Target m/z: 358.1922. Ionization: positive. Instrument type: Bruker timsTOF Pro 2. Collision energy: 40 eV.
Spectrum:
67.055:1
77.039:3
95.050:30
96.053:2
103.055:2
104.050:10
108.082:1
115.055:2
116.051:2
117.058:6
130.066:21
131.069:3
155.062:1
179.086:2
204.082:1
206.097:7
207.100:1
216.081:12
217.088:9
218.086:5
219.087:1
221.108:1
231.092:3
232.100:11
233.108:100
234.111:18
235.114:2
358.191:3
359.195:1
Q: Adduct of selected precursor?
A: [M+H]+
Q: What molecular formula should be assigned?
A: C23H23N3O
Q: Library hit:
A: N-[(1,3-diphenyl-1H-pyrazol-4-yl)methyl]-N-methylcyclopent-1-ene-1-carboxamide
Q: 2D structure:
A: CN(Cc1cn(-c2ccccc2)nc1-c1ccccc1)C(=O)C1=CCCC1
